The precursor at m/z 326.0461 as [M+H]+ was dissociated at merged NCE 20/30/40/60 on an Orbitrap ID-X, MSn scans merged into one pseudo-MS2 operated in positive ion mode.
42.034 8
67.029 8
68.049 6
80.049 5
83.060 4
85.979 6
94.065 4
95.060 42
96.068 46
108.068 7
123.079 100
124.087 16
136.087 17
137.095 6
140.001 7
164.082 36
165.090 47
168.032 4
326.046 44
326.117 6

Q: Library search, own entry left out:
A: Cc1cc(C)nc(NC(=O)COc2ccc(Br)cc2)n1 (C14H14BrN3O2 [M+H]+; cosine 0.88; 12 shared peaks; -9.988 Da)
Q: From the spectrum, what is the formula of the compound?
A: C14H13Cl2N3O2
Q: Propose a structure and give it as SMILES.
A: Cc1cc(C)nc(NC(=O)COc2ccc(Cl)cc2Cl)n1
